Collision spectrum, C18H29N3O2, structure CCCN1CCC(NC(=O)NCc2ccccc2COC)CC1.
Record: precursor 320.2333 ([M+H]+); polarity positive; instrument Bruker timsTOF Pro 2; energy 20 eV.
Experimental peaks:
126.1284 69 C8H16N+
143.1548 114 C8H19N2+
152.1076 75 C9H14NO+
169.1342 999 C9H17N2O+
288.2074 26 C17H26N3O+
320.2340 715 C18H30N3O2+
CCS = 176.3
